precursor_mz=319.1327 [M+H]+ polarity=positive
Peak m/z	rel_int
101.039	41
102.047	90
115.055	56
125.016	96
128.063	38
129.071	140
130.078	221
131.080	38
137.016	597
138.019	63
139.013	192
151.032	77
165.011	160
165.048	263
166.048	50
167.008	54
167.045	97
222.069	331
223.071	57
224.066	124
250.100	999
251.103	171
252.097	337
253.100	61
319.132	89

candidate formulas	C9H18F4N6S (+1.4 ppm), C16H19ClN4O (+2.2 ppm), C10H20F2N2O7 (+4.9 ppm), C14H23O6P (+6.9 ppm); 56 CHNOPSFCl formulas within 10 ppm
formula	C16H19ClN4O
fragments	250.100 C14H17ClNO+; 222.069 C12H13ClNO+; 165.048 C10H10Cl+; 137.016 C8H6Cl+; 130.078 C10H10+
smiles	O=C(NCCCn1cncn1)C1(c2cccc(Cl)c2)CCC1
instrument	Bruker timsTOF Pro 2
collision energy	20/40/60 eV combined
ccs	170.7
